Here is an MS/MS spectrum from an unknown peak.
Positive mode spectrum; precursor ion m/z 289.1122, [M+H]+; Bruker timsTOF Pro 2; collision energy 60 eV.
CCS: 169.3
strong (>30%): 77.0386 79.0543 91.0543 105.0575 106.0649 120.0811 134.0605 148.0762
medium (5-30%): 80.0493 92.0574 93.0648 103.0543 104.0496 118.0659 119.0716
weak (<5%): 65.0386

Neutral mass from [M+H]+: 289.1122 - 1.0073 = 288.1049 Da.
10 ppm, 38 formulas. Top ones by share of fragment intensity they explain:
C14H16N4OS +1.5 ppm, 93%
C11H14F2N4O3 +5.3 ppm, 93%
C16H17ClN2O +6.9 ppm, 93%
C10H16N4O6 -7.2 ppm, 93%
C15H17N2O2P +7.5 ppm, 93%
On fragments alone C14H16N4OS and C10H16N4O6 are a draw. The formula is C14H16N4OS (+1.5 ppm, RDBE 9).
Proposed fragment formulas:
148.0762 C9H10NO+, loss of C5H7N3S
134.0605 C8H8NO+, loss of C6H9N3S
105.0575 C7H7N+, loss of C7H10N3OS
79.0543 C6H7+, loss of C8H10N4OS
77.0386 C6H5+, loss of C8H12N4OS; phenyl
These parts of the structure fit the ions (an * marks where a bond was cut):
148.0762 *C(=O)c1ccc(N(C)C)cc1
79.0543 *c1ccc(*)cc1
77.0386 *c1ccc(*)cc1
Annotation: CN(C)c1ccc(C(=O)Nc2nnc(C3CC3)s2)cc1, C14H16N4OS
